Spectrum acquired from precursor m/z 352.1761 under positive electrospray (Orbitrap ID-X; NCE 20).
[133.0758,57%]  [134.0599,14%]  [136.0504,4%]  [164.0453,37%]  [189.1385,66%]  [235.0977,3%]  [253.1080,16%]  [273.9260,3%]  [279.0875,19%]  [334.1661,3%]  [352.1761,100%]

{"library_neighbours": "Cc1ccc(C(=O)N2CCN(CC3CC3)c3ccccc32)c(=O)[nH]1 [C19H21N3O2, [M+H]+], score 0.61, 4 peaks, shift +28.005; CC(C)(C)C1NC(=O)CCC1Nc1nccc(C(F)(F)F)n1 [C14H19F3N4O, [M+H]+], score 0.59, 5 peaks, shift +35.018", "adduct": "[M+H]+", "neutral_mass": "351.1695", "formula": "C19H21N5O2", "groups": "amide; benzene ring; pyridine; pyrazole", "smiles": "Cc1cc(C(=O)NCC(C)C)ccc1NC(=O)c1ccc2[nH]ncc2n1"}
